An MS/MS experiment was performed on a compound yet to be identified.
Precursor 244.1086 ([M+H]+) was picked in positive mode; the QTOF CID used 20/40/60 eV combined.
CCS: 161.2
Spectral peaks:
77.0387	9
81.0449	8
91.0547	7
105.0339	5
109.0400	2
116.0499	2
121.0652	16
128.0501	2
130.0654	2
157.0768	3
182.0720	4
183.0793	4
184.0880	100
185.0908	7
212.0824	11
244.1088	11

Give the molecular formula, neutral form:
C13H13N3O2
Structural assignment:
COC(C(=O)Nc1cnccn1)c1ccccc1
